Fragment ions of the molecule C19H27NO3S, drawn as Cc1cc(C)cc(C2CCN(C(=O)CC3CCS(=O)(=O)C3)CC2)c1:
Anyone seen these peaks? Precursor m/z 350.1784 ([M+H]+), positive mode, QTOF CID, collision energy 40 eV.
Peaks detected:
[
m_z 84.082, height 4
m_z 133.033, height 7
m_z 161.027, height 3
m_z 190.160, height 23
m_z 216.139, height 3
m_z 256.171, height 100
m_z 284.202, height 7
]
